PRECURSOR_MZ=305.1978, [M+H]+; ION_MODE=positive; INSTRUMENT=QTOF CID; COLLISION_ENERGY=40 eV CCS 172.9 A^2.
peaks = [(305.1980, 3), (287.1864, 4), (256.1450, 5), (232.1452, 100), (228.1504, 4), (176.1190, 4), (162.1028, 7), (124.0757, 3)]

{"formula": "C16H24N4O2", "smiles": "C(C(=O)NC)C1(O)CCCN(c2cc(C)nc(C3CC3)n2)C1"}
